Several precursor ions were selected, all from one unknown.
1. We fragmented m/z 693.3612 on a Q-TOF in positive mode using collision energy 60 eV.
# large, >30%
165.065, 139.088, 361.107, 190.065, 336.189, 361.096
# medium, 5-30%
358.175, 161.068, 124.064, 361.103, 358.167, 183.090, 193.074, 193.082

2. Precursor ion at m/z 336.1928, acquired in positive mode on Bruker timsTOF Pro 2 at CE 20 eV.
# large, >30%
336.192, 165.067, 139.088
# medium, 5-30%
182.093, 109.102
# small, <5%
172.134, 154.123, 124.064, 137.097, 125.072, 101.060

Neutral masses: 335.1860 from 693.3612 as [2M+Na]+, 335.1855 from 336.1928 as [M+H]+.
Formula	C17H25N3O4
Fragments	from the [M+H]+ precursor, 182.093 C8H12N3O2+, 172.134 C9H18NO2+, 165.067 C8H9N2O2+, 139.088 C7H11N2O+, 109.102 C8H13+
Smiles	COc1ncc(C)cc1NC(=O)NC(C)C1CC(C(=O)O)C1(C)C
